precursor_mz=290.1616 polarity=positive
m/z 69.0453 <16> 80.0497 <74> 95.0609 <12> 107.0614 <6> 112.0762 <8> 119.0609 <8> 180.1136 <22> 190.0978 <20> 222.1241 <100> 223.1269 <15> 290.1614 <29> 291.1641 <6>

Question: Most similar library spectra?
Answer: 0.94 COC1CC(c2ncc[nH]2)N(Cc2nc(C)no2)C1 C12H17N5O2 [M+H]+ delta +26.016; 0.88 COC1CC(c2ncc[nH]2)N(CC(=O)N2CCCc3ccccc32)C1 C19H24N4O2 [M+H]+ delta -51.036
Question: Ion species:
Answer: [M+H]+
Question: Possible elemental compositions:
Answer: C14H19N5O2 (+1.6 ppm), C11H23ClF3N3 (+3.7 ppm), C13H23NO6 (+6.2 ppm); 11 CHNOPSFCl formulas within 10 ppm
Question: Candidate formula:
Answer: C14H19N5O2
Question: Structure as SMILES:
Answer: COC1CC(c2ncc[nH]2)N(Cc2nc(C3CC3)no2)C1
Question: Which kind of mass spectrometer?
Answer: Bruker timsTOF Pro 2
Question: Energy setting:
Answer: stepped 20/40/60 eV
Question: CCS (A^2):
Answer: 167.8
